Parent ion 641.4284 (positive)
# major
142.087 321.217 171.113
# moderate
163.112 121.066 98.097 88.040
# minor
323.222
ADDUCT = [2M+H]+
FORMULA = C18H28N2O3
SMILES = CCCOc1ccc(CNC(=O)N2CCCC(CO)C2)c(C)c1
INSTRUMENT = Bruker timsTOF Pro 2
COLLISION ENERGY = stepped 20/40/60 eV
CCS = 262.4
